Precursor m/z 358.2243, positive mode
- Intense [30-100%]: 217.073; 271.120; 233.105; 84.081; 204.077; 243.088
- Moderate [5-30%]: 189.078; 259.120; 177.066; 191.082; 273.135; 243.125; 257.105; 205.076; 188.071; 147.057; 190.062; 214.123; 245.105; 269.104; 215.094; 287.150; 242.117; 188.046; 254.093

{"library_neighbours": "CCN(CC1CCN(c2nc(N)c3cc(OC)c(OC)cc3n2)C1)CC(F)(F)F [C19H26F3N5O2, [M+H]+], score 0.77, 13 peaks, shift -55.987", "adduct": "[M+H]+", "neutral_mass": "357.2165", "candidate_formulas": "C11H29ClFN9O (+0.7 ppm), C13H33Cl2N7 (-1.2 ppm), C19H27N5O2 (+1.5 ppm), C12H32N5O5P (+8.2 ppm); 30 CHNOPSFCl formulas within 10 ppm", "formula": "C19H27N5O2", "smiles": "COc1cc2nc(N3CCC(CN4CCCC4)C3)nc(N)c2cc1OC", "instrument": "Bruker timsTOF Pro 2", "collision_energy": "60 eV", "ccs": "194.1"}
